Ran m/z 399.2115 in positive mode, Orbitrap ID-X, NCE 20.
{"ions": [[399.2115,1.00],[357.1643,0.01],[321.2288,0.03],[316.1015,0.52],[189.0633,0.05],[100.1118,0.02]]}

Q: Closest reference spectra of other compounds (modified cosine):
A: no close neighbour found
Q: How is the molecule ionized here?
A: [M+H]+
Q: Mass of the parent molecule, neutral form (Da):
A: 398.2042
Q: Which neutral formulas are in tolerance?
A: C18H25F3N6O (+0.1 ppm), C20H28F6O (-0.5 ppm), C28H27FO (-0.9 ppm); 40 CHNOPSFCl formulas within 5 ppm
Q: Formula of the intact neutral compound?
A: C18H25F3N6O
Q: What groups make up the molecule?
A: amide, pyrazole, trifluoromethyl
Q: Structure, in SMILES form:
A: CCCN(CCC)C(=O)c1cc2n(n1)C(C(F)(F)F)CC(c1cnn(C)c1)N2
